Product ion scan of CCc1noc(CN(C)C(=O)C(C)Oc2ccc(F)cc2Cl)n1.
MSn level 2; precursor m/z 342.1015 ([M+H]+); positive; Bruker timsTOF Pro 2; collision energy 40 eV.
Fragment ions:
# dominant (30-100%)
173.0168, 109.0449, 138.0479
# intermediate (5-30%)
126.0666, 145.0221, 137.0399, 97.0762, 99.0556, 70.0656, 125.0156, 153.0107
